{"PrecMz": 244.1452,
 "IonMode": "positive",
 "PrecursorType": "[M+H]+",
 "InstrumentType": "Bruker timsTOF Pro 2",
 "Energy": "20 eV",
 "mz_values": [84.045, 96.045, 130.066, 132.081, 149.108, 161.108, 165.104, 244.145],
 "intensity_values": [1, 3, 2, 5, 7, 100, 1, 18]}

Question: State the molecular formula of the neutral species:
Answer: C14H17N3O
Question: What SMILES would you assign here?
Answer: Cc1cnc(CN2CCCC2c2cccnc2)o1
